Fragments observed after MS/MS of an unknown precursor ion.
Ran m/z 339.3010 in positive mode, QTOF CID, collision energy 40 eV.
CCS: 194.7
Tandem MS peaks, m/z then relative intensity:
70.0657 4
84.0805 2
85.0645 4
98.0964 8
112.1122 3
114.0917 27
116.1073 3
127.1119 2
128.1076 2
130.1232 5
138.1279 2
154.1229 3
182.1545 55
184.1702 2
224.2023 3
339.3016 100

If [M+H]+ is correct, the neutral compound is 339.3010 - 1.0073 = 338.2937 Da.
At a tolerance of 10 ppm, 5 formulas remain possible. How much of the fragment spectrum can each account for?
C20H38N2O2 +1.2 ppm, 100%
C13H35FN8O +5.7 ppm, 6%
C18H37F3N2 +8.4 ppm, 0%
C16H34N8 +9.1 ppm, 15%
C15H36F2N6 -9.5 ppm, 0%
The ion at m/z 224.2023 discriminates the candidates: C20H38N2O2 gives C14H26NO+, while C16H34N8 offers no subformula.
Formula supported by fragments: C20H38N2O2, +1.2 ppm, RDBE 3.
Diagnostic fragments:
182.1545 C11H20NO+, loss of C9H19NO
130.1232 C7H16NO+, loss of C13H23NO
114.0917 C6H12NO+, loss of C14H27NO
98.0964 C6H12N+, loss of C14H27NO2
85.0645 C5H9O+, loss of C15H30N2O
70.0657 C4H8N+, loss of C16H31NO2
Compound: N-{[(2S,3R)-2-tert-butyloxolan-3-yl]methyl}-3-methyl-1-[(oxolan-2-yl)methyl]piperidin-4-amine. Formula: C20H38N2O2. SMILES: CC1CN(CC2CCCO2)CCC1NCC1CCOC1C(C)(C)C.
